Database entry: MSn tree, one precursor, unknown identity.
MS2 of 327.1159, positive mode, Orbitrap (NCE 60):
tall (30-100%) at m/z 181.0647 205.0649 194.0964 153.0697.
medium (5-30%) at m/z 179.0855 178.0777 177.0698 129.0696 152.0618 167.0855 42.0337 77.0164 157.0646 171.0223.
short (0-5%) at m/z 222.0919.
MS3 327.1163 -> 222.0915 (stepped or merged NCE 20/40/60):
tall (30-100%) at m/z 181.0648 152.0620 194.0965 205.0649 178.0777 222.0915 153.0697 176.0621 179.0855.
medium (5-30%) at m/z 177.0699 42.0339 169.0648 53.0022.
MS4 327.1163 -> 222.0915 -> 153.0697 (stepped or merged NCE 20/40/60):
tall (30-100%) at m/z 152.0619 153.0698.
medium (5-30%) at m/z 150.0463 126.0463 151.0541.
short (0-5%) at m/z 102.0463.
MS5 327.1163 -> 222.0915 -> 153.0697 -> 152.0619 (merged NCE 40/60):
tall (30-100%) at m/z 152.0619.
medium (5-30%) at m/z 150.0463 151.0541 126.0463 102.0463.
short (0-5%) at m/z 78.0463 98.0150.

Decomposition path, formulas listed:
C18H19N2O2S+ -(C3H7NOS)-> C15H12NO+
- Adduct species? [M+H]+
- What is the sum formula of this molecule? C18H18N2O2S
- Output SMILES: CCOC(=O)C1=C(C)NC(=S)NC1c1ccc2ccccc2c1
